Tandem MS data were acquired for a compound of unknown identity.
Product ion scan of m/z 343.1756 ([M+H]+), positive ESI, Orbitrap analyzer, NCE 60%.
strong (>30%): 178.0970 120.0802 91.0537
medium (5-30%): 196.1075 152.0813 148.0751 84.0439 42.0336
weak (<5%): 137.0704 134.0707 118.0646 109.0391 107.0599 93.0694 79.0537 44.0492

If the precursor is [M+H]+, then M = 343.1756 - 1.0073 = 342.1683 Da.
For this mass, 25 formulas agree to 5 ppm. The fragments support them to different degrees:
C13H23ClN8O 0.0 ppm, 100%
C12H23N8O2P +0.5 ppm, 100%
C18H22N4O3 -2.5 ppm, 100%
Rather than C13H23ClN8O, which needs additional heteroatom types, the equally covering C18H22N4O3 is selected (-2.5 ppm, RDBE 10).
Fragment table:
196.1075 C9H14N3O2+, loss of C9H9NO
178.0970 C9H12N3O+, loss of C9H11NO2
152.0813 C7H10N3O+, loss of C11H13NO2
148.0751 C9H10NO+, loss of C9H13N3O2
120.0802 C8H10N+, loss of C10H13N3O3
109.0391 C5H5N2O+, loss of C13H18N2O2
91.0537 C7H7+, loss of C11H16N4O3
84.0439 C4H6NO+, loss of C14H17N3O2
42.0336 C2H4N+, loss of C16H19N3O3
Substructure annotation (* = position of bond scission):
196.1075 *n1c(N2CCOCC2)nc(C)cc1=O
148.0751 *CC(=O)N(C)c1ccccc1
109.0391 *c1nc(C)cc(=O)n1*
84.0439 *N1CCOCC1
What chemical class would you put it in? Benzenoids > Benzene and substituted derivatives > Anilides
Top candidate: N-METHYL-2-[4-METHYL-2-(MORPHOLIN-4-YL)-6-OXO-1,6-DIHYDROPYRIMIDIN-1-YL]-N-PHENYLACETAMIDE, C18H22N4O3, SMILES Cc1cc(=O)n(CC(=O)N(C)c2ccccc2)c(N2CCOCC2)n1
